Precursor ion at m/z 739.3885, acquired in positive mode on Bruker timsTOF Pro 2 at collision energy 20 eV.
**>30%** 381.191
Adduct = [2M+Na]+
Formula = C19H26N4O3
